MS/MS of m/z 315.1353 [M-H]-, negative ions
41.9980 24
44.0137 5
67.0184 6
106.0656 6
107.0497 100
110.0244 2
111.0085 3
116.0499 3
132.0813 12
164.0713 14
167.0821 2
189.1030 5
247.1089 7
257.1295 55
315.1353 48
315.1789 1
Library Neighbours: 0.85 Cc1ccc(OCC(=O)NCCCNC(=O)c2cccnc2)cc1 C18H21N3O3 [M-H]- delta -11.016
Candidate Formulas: C17H20N2O4 (+0.9 ppm), C10H26ClN4O3P (-1.7 ppm), C10H17F5N6 (-2.9 ppm), C20H19F3 (-4.1 ppm), C15H25O5P (-4.4 ppm); 23 CHNOPSFCl formulas within 5 ppm
Formula: C17H20N2O4
Diagnostic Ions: 41.9980 = cyanate
Name: N-(3-{[2-(2-methylphenoxy)acetyl]amino}propyl)-2-furamide
Smiles: N(CCCNC(=O)COc1ccccc1C)C(=O)c1ccco1
Instrument: Orbitrap ID-X
Collision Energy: NCE 20/30/60 merged
